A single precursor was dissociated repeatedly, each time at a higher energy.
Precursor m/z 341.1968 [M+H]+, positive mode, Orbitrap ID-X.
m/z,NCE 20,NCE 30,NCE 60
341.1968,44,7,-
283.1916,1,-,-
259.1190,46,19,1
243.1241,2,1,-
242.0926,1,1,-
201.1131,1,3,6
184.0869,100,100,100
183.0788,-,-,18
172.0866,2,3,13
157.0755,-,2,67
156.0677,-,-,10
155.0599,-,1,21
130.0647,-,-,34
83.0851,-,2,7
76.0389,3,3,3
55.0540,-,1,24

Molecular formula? C19H24N4O2. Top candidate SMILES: O=C(COC1CCCCC1)N1CCc2[nH]cnc2C1c1cccnc1.
